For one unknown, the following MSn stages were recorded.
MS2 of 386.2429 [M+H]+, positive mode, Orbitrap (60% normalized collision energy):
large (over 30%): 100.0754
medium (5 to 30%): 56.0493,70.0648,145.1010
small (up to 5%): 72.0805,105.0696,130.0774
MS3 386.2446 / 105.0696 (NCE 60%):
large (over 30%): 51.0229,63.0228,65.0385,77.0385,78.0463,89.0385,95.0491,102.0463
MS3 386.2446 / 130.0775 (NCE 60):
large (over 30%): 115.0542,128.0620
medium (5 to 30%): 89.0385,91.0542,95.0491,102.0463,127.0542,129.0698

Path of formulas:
C22H32N3O3+, minus C14H23N3O3 gives C8H9+
C22H32N3O3+, minus C12H22N3O3 gives C10H10+
{"formula": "C22H31N3O3", "smiles": "Cc1cc(C)cc(C2(C(=O)N3CCN(C(=O)CN4CCOCC4)CC3)CC2)c1"}
